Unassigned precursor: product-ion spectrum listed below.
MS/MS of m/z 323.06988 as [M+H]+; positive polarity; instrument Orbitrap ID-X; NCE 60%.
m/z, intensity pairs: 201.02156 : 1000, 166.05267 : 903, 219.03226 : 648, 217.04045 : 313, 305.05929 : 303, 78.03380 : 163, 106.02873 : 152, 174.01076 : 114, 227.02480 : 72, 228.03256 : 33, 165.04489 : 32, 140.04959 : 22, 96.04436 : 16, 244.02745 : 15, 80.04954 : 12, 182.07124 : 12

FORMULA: C17H11ClN4O
SMILES: c1ncccc1C(=O)Nc1cc(Cl)cc2c1[nH]c1cnccc12
